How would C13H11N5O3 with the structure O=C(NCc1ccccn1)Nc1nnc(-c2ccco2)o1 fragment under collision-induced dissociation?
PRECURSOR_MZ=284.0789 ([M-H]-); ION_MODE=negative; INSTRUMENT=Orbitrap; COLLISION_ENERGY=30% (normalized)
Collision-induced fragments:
* [150.0309 100] "C6H4N3O2-"
* [82.0044 17] "C2N3O-"
* [175.0625 4]
* [41.9981 3] "CNO-"
* [41.0141 2] "CHN2-"
